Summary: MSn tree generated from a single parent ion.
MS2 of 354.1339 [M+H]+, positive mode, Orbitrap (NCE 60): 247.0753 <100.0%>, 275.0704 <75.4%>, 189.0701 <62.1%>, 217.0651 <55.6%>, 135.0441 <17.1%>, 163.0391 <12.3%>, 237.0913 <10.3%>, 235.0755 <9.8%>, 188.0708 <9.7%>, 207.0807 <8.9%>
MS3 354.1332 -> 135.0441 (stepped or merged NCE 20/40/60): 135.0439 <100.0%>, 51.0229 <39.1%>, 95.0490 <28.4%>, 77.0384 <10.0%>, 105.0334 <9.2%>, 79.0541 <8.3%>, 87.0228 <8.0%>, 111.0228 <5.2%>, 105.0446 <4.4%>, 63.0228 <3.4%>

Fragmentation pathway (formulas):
C20H20NO5+ -(C12H13NO3)-> C8H7O2+
Formula: C20H19NO5
Smiles: CN1Cc2c(ccc3c2OCO3)C2C(O)Cc3cc4c(cc3C21)OCO4
Name: Chelidonine
